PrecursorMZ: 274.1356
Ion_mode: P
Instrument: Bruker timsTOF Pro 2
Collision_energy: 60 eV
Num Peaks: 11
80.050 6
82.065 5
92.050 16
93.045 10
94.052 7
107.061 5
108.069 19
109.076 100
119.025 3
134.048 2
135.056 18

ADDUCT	[M+H]+
FORMULA	C15H16FN3O
SMILES	C(CNC(=O)Nc1ccncc1C)c1cccc(F)c1
